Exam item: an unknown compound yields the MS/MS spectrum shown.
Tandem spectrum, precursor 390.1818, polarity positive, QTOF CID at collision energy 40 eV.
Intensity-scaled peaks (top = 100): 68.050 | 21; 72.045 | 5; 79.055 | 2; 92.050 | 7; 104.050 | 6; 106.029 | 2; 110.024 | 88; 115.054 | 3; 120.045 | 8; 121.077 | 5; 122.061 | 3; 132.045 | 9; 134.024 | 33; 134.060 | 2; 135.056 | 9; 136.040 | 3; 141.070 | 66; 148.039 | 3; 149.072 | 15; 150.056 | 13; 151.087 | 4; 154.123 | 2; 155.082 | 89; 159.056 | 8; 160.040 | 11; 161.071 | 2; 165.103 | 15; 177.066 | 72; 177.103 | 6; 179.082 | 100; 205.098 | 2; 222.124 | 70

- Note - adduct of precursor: [M+H]+
- Mass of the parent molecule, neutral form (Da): 389.1739
- What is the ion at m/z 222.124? C11H16N3O2+
- Going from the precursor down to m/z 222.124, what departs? C12H8O
- So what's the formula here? C23H23N3O3
- SMILES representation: CN(C)C(=O)c1ncoc1C1C2CC1N(C(=O)Cc1ccc3ccccc3c1)C2
